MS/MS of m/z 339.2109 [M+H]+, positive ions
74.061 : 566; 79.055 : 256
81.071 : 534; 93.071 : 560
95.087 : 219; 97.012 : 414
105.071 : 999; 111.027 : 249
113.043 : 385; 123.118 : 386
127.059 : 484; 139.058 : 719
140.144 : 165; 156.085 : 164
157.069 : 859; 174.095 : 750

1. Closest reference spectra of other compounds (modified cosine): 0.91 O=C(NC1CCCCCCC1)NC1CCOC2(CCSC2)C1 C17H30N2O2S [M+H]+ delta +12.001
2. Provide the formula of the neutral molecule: C18H30N2O2S
3. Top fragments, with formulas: 174.095 C8H16NOS+, 157.069 C8H13OS+, 139.058 C8H11S+, 105.071 C8H9+, 74.061 C3H8NO+
4. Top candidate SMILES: C1(NC(=O)NC2CCCC(C3CC3)C2)CCOC2(CCSC2)C1
5. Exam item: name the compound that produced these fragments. 1-(3-cyclopropylcyclohexyl)-3-{6-oxa-2-thiaspiro[4.5]decan-9-yl}urea
6. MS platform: Bruker timsTOF Pro 2
7. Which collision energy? 40 eV
8. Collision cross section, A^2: 187.3
